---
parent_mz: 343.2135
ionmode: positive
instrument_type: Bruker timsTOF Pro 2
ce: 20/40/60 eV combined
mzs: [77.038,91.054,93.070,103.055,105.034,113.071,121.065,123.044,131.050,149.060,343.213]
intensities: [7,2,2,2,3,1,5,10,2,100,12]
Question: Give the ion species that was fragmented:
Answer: [M+H]+
Question: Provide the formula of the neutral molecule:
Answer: C19H26N4O2
Question: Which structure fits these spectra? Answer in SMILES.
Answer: Cc1nc(C)n(CC2CCCN(Cc3ccc4c(c3)OCCO4)C2)n1
